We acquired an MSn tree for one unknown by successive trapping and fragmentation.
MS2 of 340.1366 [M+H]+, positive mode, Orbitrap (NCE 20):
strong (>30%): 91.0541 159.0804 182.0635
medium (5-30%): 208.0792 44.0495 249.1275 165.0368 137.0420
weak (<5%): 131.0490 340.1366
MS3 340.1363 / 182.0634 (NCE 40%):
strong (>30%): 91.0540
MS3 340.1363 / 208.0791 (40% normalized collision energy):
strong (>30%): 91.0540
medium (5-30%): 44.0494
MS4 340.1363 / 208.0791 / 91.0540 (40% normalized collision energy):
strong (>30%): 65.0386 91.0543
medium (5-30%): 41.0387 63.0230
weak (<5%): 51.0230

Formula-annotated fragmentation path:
C20H22NO2S+, minus C11H10O gives C9H12NOS+
C20H22NO2S+, minus C9H8O gives C11H14NOS+, minus C4H7NOS gives C7H7+
{"formula": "C20H21NO2S", "smiles": "CC(Cc1cc2ccccc2o1)NC(=O)CSCc1ccccc1"}
